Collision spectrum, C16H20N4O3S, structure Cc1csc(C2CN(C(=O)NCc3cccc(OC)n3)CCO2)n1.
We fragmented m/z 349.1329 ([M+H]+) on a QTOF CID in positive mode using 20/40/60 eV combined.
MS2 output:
intense, above 30% of base peak	122.0607 165.0666 185.0747
moderate, 5-30%	77.0395 79.0549 94.0658 114.0378 349.1341
Ion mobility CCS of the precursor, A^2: 175.6
